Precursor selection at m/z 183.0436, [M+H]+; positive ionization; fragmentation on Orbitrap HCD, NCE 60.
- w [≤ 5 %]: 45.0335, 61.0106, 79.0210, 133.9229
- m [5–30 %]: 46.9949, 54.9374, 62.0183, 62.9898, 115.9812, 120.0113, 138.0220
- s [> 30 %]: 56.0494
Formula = C4H10N2O4S
Smiles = NC(=O)CNCCS(=O)(=O)O
